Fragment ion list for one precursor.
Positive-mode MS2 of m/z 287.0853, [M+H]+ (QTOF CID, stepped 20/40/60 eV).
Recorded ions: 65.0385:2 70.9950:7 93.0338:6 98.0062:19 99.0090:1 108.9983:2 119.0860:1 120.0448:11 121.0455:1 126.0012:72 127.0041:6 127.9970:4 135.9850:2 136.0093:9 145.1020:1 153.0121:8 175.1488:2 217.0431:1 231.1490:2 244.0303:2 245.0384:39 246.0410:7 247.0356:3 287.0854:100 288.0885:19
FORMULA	C15H14N2O2S
SMILES	CC(C)Oc1ccc(Oc2ncnc3ccsc23)cc1
